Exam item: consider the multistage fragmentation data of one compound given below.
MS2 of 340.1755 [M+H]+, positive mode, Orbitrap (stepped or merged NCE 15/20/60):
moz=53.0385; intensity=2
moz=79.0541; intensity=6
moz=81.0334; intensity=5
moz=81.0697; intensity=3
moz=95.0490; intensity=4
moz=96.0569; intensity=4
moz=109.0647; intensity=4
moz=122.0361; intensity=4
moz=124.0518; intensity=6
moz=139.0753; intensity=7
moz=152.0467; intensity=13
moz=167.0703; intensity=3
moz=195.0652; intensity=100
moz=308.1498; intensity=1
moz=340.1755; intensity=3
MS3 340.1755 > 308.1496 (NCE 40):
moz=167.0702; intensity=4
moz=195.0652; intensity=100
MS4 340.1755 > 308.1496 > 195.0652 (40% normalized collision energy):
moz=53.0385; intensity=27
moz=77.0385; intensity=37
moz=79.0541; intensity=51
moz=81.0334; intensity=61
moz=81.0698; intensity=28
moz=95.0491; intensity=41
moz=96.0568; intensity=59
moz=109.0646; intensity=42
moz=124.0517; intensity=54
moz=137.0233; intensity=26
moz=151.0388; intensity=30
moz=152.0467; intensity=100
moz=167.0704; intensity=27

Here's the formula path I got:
C17H26NO6+ -(CH4O)-> C16H22NO5+ -(C6H11NO)-> C10H11O4+
- Which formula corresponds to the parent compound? C17H25NO6
- Please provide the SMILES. COC(=O)C(CC(C)C)NC(=O)c1cc(OC)c(OC)c(OC)c1
